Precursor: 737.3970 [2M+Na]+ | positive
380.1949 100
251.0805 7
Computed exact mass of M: 357.2052. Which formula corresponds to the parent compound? C20H27N3O3. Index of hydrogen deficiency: 9. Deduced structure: CCOC1CCN(C(=O)c2nn(-c3cccc(C(C)C)c3)cc2O)CC1. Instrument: Bruker timsTOF Pro 2. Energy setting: 60 eV. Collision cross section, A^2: 280.6.
